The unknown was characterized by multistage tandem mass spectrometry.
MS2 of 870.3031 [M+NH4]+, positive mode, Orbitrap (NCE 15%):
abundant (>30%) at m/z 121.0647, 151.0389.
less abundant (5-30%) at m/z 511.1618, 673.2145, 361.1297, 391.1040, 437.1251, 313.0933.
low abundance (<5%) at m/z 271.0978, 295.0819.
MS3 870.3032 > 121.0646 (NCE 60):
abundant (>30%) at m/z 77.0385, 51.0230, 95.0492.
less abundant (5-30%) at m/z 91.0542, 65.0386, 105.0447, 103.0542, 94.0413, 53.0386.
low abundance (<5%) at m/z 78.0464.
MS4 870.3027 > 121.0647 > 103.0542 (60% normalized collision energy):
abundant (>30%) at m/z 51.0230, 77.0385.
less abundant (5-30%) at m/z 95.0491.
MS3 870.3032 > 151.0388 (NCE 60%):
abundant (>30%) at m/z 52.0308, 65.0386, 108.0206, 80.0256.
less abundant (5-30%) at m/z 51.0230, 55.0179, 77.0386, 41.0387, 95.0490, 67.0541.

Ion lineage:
C39H52NO21+ -(C31H43NO20)-> C8H9O+ -(H2O)-> C8H7+
C39H52NO21+ -(C31H45NO18)-> C8H7O3+
Q: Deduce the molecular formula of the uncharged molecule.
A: C39H48O21
Q: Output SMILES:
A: COC(=O)C1=COC(OC2OC(CO)C(O)C(O)C2O)C(=CCOC(=O)c2ccc(OC3OC(CO)C(O)C(O)C3O)c(OC)c2)C1CC(=O)OCCc1ccc(O)cc1
